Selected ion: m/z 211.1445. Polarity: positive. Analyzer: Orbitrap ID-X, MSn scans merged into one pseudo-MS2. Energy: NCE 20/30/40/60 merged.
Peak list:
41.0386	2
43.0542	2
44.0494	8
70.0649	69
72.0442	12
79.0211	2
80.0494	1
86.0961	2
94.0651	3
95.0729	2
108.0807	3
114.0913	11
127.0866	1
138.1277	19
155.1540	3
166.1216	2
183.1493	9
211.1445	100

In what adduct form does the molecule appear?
[M+H]+
Molecular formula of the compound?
C11H18N2O2
Substructure-indicative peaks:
86.0961 = leucine/isoleucine immonium; 70.0649 = pyrrolinium (proline/pyrrolidine immonium)
Please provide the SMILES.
CC(C)CC1NC(=O)C2CCCN2C1=O
